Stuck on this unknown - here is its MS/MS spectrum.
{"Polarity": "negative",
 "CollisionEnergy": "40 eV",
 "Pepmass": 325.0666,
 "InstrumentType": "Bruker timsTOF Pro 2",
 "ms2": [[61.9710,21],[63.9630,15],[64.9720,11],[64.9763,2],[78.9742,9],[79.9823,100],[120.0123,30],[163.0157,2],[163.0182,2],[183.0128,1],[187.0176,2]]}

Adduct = [M-H]-
Formula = C14H15FN2O4S
Smiles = NS(=O)(=O)CCCNC(=O)c1ccc(-c2ccccc2F)o1
Name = 5-(2-fluorophenyl)-N-(3-sulfamoylpropyl)furan-2-carboxamide
